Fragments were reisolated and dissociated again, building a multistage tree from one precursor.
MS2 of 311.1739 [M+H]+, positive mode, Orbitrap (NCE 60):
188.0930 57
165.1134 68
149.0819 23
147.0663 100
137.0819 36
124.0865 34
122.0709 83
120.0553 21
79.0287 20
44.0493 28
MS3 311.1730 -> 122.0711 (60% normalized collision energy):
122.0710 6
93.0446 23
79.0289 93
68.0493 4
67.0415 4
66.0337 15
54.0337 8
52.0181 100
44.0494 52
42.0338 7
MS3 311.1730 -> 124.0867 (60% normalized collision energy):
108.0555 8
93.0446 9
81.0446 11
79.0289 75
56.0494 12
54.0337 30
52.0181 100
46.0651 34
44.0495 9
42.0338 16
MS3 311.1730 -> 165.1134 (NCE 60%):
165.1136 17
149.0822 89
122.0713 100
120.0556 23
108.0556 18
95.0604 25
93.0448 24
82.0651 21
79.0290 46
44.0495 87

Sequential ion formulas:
C15H19N8+ -(C9H11N5)-> C6H8N3+
C15H19N8+ -(C9H9N5)-> C6H10N3+
C15H19N8+ -(C7H6N4)-> C8H13N4+
{"formula": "C15H18N8", "smiles": "CN(C)c1ccc(N2CCN(c3nccnc3C#N)CC2)nn1"}
